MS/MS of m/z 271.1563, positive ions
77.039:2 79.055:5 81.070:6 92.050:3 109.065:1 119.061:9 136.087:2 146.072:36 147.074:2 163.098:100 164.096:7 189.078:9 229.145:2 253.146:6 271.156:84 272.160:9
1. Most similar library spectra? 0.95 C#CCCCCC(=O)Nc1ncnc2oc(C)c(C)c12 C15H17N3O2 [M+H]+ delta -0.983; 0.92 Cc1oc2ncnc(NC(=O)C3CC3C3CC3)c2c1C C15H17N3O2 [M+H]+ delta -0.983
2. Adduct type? [M+H]+
3. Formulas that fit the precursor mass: C15H18N4O (+3.6 ppm), C11H24ClFN2O2 (-7.4 ppm), C12H24F2O2S (+9.3 ppm); 16 CHNOPSFCl formulas within 10 ppm
4. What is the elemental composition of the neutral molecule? C15H18N4O
5. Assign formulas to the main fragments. 253.146 C15H17N4+, 189.078 C9H9N4O+, 163.098 C8H11N4+, 146.072 C8H8N3+, 81.070 C6H9+
6. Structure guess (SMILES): Cc1[nH]c2ncnc(NC(=O)C3CC3C3CC3)c2c1C
7. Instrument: Bruker timsTOF Pro 2
8. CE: stepped 20/40/60 eV
9. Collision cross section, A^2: 166.4
